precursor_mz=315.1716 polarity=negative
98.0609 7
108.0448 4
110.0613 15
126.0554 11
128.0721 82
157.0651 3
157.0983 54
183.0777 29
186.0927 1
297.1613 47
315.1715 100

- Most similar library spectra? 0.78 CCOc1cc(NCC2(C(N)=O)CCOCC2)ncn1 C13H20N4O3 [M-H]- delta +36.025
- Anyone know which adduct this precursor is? [M-H]-
- Neutral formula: C18H24N2O3
- Assign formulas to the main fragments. 297.1613 C18H21N2O2-, 183.0777 C8H11N2O3-, 157.0983 C7H13N2O2-, 128.0721 C6H10NO2-, 126.0554 C6H8NO2-, 110.0613 C6H8NO-, 108.0448 C6H6NO-, 98.0609 C5H8NO-
- SMILES: NC(=O)C1(CNC(=O)Cc2ccc3c(c2)CCC3)CCOCC1
- Instrument: Bruker timsTOF Pro 2
- Collision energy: stepped 20/40/60 eV
- Collision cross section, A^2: 181.2
